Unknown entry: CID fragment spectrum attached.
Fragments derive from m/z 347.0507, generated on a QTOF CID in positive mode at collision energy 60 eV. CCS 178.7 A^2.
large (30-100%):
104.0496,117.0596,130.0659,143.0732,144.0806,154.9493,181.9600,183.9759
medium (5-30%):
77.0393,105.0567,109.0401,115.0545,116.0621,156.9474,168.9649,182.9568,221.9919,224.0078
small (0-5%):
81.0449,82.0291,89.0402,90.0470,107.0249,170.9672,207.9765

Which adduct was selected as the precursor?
[M+H]+
Identify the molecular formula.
C15H15BrN4O
Output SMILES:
O=C(NC1CCN(c2ccc(Br)cc2)C1)c1ccnnc1
